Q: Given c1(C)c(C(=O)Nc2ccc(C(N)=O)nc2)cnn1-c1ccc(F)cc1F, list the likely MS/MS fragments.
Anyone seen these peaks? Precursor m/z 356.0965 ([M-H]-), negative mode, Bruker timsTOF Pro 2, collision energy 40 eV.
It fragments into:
above 30% of base peak:
136.0515 [C6H6N3O-]	173.0522 [C10H6FN2-]
5-30%:
93.0453 [C5H5N2-]	128.0314	172.0439
below 5%:
193.0580 [C10H7F2N2-]
